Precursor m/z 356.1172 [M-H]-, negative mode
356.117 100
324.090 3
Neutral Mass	357.1246
Formula	C16H23NO6S
Rdbe	6
Smiles	C1CC(C(CS(=O)(=O)Nc2ccc(C(=O)O)cc2C)OC)CCO1
Instrument	Orbitrap ID-X
Collision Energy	20% (normalized)
